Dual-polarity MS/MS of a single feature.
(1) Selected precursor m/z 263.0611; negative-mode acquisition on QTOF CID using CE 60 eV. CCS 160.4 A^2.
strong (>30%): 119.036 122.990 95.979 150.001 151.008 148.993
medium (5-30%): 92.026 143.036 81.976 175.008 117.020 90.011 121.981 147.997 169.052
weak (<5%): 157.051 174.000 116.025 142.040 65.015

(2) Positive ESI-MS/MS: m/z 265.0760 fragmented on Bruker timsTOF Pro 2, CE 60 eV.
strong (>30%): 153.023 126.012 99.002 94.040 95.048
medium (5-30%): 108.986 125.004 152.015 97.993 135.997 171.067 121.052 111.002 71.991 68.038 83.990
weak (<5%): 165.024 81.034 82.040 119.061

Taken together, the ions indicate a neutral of 264.0684 from 263.0611 as [M-H]-; 264.0687 from 265.0760 as [M+H]+.
Proposed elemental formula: C11H12N4O2S
Main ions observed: from the [M+H]+ precursor, 153.023 C5H5N4S+, 135.997 C5H2N3S+, 125.004 C6H5OS+, 121.052 C5H5N4+, 95.048 C6H7O+
What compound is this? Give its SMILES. COC(=O)C(Sc1nc2ncncc2[nH]1)C1CC1
